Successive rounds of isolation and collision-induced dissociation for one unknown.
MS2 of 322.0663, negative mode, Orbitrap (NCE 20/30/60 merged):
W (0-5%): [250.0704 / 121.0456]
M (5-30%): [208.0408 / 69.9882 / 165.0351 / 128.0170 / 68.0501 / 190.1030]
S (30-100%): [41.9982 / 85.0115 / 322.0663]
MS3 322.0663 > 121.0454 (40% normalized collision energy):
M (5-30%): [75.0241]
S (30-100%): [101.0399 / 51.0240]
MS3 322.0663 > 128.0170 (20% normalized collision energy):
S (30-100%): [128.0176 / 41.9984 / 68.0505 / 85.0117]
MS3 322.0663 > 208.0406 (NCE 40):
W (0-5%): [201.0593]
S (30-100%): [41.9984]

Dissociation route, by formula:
C14H13FN3O3S- -(C6H7N3O3S)-> C8H6F-
adduct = [M-H]-
formula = C14H14FN3O3S
smiles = c1cc(F)ccc1C(CC(=O)O)NC(=O)c1snnc1CC
